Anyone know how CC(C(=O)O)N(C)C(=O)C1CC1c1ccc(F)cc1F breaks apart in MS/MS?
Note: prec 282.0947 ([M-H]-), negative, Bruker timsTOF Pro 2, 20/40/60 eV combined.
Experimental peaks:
93.0143 ... 6 = C6H2F-
113.0206 ... 4 = C6H3F2-
113.0392 ... 4 = C9H5-
132.0379 ... 18 = C9H5F-
133.0457 ... 27 = C9H6F-
146.0538 ... 5 = C10H7F-
159.0611 ... 3
175.0439 ... 3 = C10H6FNO-
179.0311 ... 4 = C10H5F2O-
190.0678 ... 5 = C11H9FNO-
190.1033 ... 11 = C12H13FN-
218.0986 ... 100 = C13H13FNO-
282.0948 ... 60 = C14H14F2NO3-
